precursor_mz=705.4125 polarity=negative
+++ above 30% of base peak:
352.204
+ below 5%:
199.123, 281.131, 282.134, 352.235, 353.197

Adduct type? [2M-H]-. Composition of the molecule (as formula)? C21H27N3O2. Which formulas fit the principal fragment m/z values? 352.204 C21H26N3O2-; 281.131 C17H17N2O2-. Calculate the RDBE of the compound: 10. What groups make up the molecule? amide, lactam, benzene ring, pyridine. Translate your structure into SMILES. Cc1nc2ccccc2c(NC(=O)C2CC(=O)N(C(C)C)C2)c1C(C)C. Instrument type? Bruker timsTOF Pro 2. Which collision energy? stepped 20/40/60 eV. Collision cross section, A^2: 261.1.
